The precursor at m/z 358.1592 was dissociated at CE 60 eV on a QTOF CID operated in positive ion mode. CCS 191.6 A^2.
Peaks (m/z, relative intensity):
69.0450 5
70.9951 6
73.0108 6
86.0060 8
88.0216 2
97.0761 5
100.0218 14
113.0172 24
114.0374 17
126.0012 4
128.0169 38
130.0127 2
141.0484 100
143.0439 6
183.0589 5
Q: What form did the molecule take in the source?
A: [M+H]+
Q: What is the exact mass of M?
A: 357.1511
Q: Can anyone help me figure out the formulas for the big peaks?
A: 183.0589 C8H11N2OS+, 141.0484 C6H9N2S+, 113.0172 C4H5N2S+, 100.0218 C4H6NS+, 86.0060 C3H4NS+
Q: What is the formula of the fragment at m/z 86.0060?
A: C3H4NS+
Q: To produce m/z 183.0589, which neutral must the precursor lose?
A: C11H13NO
Q: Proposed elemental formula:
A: C19H23N3O2S
Q: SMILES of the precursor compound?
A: CCN(C(C)=O)c1nc(CN2CC=C(c3ccc(O)cc3)CC2)cs1
Q: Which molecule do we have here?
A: N-ethyl-N-(4-{[4-(4-hydroxyphenyl)-1,2,3,6-tetrahydropyridin-1-yl]methyl}-1,3-thiazol-2-yl)acetamide
